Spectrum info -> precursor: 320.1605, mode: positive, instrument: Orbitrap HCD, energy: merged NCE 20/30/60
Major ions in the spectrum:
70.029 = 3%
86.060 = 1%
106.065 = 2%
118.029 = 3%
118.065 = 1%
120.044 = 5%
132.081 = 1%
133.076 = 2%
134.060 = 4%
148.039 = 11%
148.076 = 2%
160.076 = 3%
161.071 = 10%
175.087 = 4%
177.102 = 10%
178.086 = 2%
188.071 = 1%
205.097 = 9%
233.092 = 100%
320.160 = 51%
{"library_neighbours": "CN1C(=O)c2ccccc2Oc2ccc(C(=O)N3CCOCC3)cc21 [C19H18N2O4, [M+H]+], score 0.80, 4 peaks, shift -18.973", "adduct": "[M+H]+", "candidate_formulas": "C16H21N3O4 (+0.1 ppm), C13H25ClF3NO2 (+2.0 ppm), C19H20F3N (-4.9 ppm); 17 CHNOPSFCl formulas within 5 ppm", "formula": "C16H21N3O4", "fragments": "233.092 C12H13N2O3+; 205.097 C11H13N2O2+; 177.102 C10H13N2O+; 161.071 C9H9N2O+; 148.039 C8H6NO2+", "neutral_losses": "C4H9NO (morpholine) to 233.092", "smiles": "Nc1cc(C(=O)N2CCOCC2)cc(C(=O)N2CCOCC2)c1", "name": "3,5-bis(4-morpholinylcarbonyl)phenylamine"}
